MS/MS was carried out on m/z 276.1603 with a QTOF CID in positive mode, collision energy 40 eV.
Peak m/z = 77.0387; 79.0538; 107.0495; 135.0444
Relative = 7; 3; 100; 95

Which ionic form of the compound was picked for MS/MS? [M+H]+
Elemental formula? C16H21NO3
Give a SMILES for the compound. CN(Cc1ccc(C(=O)O)cc1)C(=O)CCC1CCC1
